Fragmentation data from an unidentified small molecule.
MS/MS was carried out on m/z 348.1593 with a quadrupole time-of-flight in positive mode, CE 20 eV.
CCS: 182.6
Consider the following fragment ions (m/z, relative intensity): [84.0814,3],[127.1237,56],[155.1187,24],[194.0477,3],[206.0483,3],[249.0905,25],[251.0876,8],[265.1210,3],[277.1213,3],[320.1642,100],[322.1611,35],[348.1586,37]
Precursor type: [M+H]+
Molecular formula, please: C17H22ClN5O
Structure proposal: CCC1C(=O)NCCCN1Cc1nnc(-c2ccc(Cl)cc2)n1C
